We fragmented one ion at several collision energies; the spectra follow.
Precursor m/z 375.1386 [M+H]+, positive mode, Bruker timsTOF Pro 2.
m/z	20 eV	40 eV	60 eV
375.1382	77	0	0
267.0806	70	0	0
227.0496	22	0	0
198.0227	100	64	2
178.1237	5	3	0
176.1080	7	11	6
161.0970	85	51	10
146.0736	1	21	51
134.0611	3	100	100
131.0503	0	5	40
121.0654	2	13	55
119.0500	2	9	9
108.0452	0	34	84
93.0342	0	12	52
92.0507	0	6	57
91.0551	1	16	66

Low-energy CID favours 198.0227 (C8H8NO3S+), whereas high-energy CID favours 134.0611 (C8H8NO+).
{"fragments": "267.0806 C12H15N2O3S+, 198.0227 C8H8NO3S+, 176.1080 C11H14NO+, 161.0970 C11H13O+, 146.0736 C10H10O+, 134.0611 C8H8NO+, 131.0503 C9H7O+, 121.0654 C8H9O+", "formula": "C19H22N2O4S", "smiles": "COc1ccccc1C1CCN(S(=O)(=O)c2ccc(NC(C)=O)cc2)C1", "name": "N-(4-{[3-(2-methoxyphenyl)pyrrolidin-1-yl]sulfonyl}phenyl)acetamide"}
